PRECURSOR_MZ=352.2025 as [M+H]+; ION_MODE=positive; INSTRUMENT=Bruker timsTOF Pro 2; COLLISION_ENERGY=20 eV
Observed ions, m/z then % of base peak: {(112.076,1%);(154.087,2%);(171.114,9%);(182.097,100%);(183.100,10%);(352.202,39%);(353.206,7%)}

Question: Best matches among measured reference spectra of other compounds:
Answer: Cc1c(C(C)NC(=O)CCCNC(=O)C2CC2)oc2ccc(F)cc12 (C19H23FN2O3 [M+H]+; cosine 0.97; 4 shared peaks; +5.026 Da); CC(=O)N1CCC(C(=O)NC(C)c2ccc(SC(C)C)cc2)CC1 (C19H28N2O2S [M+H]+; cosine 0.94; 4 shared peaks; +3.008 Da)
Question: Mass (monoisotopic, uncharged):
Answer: 351.1947
Question: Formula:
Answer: C21H25N3O2
Question: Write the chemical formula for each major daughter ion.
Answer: 182.097 C13H12N+, 171.114 C8H15N2O2+
Question: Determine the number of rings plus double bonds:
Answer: 11
Question: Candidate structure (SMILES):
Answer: CC(=O)N1CCC(C(=O)NC(C)c2ccc(-c3cccnc3)cc2)CC1
